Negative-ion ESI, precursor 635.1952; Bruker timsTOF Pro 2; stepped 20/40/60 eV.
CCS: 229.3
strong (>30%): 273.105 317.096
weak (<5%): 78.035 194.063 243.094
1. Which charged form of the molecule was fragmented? [2M-H]-
2. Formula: C16H15FN2O4
3. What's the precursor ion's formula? C32H29F2N4O8-
4. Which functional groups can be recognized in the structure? carboxylic acid; amide; methoxy; benzene ring; pyridine; aryl fluoride
5. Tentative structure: COc1ccc(C(C)NC(=O)c2cccc(C(=O)O)n2)cc1F
